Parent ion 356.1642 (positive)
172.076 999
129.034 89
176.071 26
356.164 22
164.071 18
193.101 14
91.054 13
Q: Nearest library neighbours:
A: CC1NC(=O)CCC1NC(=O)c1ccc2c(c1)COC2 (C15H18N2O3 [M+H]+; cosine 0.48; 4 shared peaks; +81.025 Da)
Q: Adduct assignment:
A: [M+H]+
Q: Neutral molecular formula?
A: C24H21NO2
Q: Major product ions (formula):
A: 172.076 C11H10NO+; 129.034 C9H5O+
Q: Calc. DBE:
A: 15
Q: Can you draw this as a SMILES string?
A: O=C(C#Cc1ccccc1)NCCOc1ccccc1Cc1ccccc1
Q: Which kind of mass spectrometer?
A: Orbitrap ID-X
Q: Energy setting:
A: 20% (normalized)
